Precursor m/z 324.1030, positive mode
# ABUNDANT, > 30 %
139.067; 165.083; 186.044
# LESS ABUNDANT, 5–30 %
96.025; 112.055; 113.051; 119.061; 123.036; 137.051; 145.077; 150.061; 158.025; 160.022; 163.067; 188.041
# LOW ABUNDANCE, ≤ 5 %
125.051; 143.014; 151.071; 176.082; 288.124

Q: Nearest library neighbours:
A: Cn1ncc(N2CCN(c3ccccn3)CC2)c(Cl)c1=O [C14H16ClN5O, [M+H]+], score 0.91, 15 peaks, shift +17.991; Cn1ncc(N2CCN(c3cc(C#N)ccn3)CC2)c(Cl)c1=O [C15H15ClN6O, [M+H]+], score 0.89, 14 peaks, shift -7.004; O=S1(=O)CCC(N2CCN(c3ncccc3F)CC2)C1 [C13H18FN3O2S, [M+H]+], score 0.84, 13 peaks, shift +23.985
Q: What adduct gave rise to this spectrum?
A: [M+H]+
Q: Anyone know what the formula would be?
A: C14H15ClFN5O
Q: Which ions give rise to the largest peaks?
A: 186.044 C7H9ClN3O+; 165.083 C9H10FN2+; 139.067 C7H8FN2+; 123.036 C6H4FN2+; 96.025 C5H3FN+
Q: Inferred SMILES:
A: Cn1ncc(N2CCN(c3ncccc3F)CC2)c(Cl)c1=O
Q: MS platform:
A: Bruker timsTOF Pro 2
Q: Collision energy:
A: 40 eV
Q: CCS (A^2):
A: 169.2
